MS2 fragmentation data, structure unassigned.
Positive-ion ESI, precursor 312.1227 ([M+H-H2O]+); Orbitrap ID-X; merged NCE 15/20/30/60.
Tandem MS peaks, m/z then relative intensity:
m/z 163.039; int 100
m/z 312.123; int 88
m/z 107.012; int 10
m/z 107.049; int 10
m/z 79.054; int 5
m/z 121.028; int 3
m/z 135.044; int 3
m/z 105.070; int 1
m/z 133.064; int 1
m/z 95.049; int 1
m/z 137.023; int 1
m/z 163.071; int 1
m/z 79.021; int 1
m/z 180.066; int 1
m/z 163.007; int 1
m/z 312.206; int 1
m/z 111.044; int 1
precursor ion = C18H18NO4+
fragments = 163.039 C9H7O3+; 121.028 C7H5O2+; 107.049 C7H7O+; 107.012 C6H3O2+; 79.054 C6H7+
formula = C18H19NO5
rdbe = 10
smiles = O=C(NCC1(O)CCCc2occc21)c1cccc2c1OCCO2
